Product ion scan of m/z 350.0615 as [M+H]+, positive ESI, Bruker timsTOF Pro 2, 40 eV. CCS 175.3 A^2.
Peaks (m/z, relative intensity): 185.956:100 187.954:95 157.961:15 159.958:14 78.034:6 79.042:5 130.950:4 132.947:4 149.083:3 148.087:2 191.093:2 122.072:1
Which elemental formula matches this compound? C14H16BrN5O. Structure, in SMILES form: Cn1cc(Br)cc1C(=O)N1CCN(c2ncccn2)CC1.
